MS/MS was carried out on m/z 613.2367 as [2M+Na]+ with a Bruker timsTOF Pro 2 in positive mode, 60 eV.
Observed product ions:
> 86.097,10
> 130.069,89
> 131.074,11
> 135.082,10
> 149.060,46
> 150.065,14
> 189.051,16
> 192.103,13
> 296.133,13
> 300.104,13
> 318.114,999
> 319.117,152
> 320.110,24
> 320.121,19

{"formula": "C15H21NO3S", "fragments": "318.114 C15H21NNaO3S+, 149.060 C9H9O2+, 130.069 C6H12NS+", "rdbe": "6", "smiles": "CCOc1cccc(C(=O)N2CCC(C)S(=O)CC2)c1"}
